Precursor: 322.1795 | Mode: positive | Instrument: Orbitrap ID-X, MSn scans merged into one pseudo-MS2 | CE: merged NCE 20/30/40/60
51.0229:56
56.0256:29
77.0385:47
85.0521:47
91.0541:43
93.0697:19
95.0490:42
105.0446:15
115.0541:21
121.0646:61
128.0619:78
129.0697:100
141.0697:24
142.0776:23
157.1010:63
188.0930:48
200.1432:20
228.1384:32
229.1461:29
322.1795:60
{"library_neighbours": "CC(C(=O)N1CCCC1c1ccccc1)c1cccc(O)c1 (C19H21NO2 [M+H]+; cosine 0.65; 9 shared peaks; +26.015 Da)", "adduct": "[M+H]+", "candidate_formulas": "C16H23F4NO (+2.0 ppm), C21H23NO2 (-2.0 ppm), C8H22F3N7O3 (-4.4 ppm); 14 CHNOPSFCl formulas within 5 ppm", "formula": "C21H23NO2", "precursor_ion": "C21H24NO2+", "fragments": "157.1010 C12H13+; 129.0697 C10H9+; 128.0619 C10H8+; 121.0646 C8H9O+; 91.0541 C7H7+; 85.0521 C4H7NO+; 77.0385 C6H5+; 51.0229 C4H3+", "diagnostic_ions": "91.0541 = benzyl/tropylium, 77.0385 = phenyl", "groups": "amide, benzene ring", "smiles": "CC(Oc1ccccc1)C(=O)N1CC2(CC(c3ccccc3)C2)C1"}
